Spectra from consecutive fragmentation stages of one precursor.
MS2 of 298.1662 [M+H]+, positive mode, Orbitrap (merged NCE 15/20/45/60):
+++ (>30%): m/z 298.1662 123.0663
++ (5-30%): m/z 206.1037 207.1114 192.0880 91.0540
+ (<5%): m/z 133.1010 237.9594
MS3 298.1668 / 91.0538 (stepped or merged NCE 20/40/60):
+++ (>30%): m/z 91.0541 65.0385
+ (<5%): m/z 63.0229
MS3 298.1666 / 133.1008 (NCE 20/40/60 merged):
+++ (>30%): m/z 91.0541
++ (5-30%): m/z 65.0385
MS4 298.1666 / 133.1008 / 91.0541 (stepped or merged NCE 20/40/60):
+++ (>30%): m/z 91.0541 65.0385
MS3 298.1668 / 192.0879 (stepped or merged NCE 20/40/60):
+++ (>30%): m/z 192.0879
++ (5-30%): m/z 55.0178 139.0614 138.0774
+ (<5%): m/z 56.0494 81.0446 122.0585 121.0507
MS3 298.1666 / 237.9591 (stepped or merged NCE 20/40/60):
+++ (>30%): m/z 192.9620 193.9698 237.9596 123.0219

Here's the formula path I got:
C16H20N5O+, minus C9H13N5O gives C7H7+
C16H20N5O+, minus C6H7N5O gives C10H13+, minus C3H6 gives C7H7+
C16H20N5O+, minus C8H10 gives C8H10N5O+
- Neutral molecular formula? C16H19N5O
- Canonical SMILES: Cn1ncc(-c2noc(C(C)(C)Cc3ccccc3)n2)c1N
